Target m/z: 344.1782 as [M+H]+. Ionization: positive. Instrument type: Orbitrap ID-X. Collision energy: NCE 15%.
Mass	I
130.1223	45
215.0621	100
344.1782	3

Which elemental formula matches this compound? C21H26ClNO
Q: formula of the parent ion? C21H27ClNO+
MS2 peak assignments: 215.0621 C14H12Cl+; 130.1223 C7H16NO+
How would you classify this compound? Benzenoids > Benzene and substituted derivatives > Diphenylmethanes
Common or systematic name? clemastine
Structure, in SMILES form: CN1CCCC1CCOC(C)(c1ccccc1)c1ccc(Cl)cc1
